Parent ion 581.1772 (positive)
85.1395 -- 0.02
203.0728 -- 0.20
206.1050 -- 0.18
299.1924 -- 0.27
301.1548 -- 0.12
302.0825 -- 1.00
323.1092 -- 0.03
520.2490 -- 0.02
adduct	[2M+Na]+
neutral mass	279.0929
formula	C14H17NO3S
precursor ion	C28H34N2NaO6S2+
fragments	302.0825 C14H17NNaO3S+
smiles	CC1CCN(C(=O)CCC(=O)O)c2ccccc2S1
instrument	Bruker timsTOF Pro 2
collision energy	40 eV
ccs	224.3
